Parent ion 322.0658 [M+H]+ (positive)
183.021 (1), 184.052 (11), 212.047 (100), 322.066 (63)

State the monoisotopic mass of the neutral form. 321.0590
Formula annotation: C16H16ClNO2S
Identify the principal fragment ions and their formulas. 212.047 C10H11ClNO2+, 184.052 C9H11ClNO+
Which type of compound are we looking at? Carboxylic acids and derivatives / Amino acids, peptides, and analogues
Resolved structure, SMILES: Clc1ccccc1C(C(=O)OC)N1CCc2sccc2C1
Which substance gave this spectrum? clopidogrel
Instrument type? Orbitrap ID-X
Energy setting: 15% (normalized)
